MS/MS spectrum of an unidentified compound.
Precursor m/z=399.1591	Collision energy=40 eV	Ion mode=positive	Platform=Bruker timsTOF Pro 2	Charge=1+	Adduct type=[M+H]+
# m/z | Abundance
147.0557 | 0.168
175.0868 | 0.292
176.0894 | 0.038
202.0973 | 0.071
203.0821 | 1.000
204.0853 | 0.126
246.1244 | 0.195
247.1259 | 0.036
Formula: C21H23ClN4O2
Groups: amide, secondary amine, urea, benzene ring, piperazine, aryl chloride
Smiles: c1ccc(N2CCCNC2=O)cc1C(=O)N1CCNC(c2cccc(Cl)c2)C1
